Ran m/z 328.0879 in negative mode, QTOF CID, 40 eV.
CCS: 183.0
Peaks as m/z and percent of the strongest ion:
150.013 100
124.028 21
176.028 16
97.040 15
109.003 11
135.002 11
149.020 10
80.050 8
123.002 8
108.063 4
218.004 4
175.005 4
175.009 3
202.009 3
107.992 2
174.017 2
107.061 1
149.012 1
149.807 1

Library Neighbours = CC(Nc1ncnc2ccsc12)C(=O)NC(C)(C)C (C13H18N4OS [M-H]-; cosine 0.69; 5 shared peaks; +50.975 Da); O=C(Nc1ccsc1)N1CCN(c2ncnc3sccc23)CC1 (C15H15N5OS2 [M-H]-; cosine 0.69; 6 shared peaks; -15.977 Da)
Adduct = [M-H]-
Formula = C15H15N5O2S
Precursor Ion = C15H14N5O2S-
Fragments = 176.028 C8H6N3S-, 175.009 C7H3N4S-, 150.013 C6H4N3S-, 149.020 C7H5N2S-, 135.002 C6H3N2S-, 109.003 C4HN2O2-, 97.040 C4H5N2O-, 80.050 C5H6N-
Rdbe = 11
Smiles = Cc1nocc1NC(=O)C1CCCN1c1ncnc2sccc12
